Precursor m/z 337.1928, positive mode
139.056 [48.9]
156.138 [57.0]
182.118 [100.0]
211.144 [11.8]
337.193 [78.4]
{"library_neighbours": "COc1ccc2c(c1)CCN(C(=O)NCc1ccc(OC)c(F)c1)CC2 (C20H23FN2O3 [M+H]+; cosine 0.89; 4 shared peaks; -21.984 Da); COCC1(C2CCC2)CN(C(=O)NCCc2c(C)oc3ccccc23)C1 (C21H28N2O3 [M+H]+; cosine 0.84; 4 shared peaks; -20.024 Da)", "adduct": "[M+H]+", "candidate_formulas": "C18H25FN2O3 (+1.8 ppm), C18H25F5 (-6.3 ppm), C26H24 (-6.8 ppm), C15H26F6O (-9.7 ppm); 32 CHNOPSFCl formulas within 10 ppm", "formula": "C18H25FN2O3", "fragments": "182.118 C10H16NO2+; 156.138 C9H18NO+; 139.056 C8H8FO+", "smiles": "COc1ccc(CNC(=O)N2CCC(C3CCOCC3)C2)cc1F", "name": "N-[(3-fluoro-4-methoxyphenyl)methyl]-3-(oxan-4-yl)pyrrolidine-1-carboxamide", "instrument": "Bruker timsTOF Pro 2", "collision_energy": "20 eV", "ccs": "187.5"}
